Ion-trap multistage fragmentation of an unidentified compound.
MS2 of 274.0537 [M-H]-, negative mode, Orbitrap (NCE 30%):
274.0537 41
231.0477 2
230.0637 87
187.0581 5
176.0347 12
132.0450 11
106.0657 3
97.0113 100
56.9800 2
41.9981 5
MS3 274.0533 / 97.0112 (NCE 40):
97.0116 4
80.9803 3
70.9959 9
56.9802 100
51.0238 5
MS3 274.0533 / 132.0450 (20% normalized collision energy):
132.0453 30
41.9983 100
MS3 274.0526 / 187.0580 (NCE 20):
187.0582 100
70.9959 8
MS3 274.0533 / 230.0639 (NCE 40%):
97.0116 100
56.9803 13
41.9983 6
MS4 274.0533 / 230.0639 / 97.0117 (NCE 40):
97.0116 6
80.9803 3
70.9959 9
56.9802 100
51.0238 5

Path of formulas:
C14H12NO3S-, minus C9H7NO3 gives C5H5S-
C14H12NO3S-, minus C6H6O2S gives C8H6NO-
C14H12NO3S-, minus CO2 gives C13H12NOS-, minus C8H7NO gives C5H5S-
Which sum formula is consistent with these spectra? C14H13NO3S
Predicted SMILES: Cc1cc(NC(=O)c2cscc2C)ccc1C(=O)O
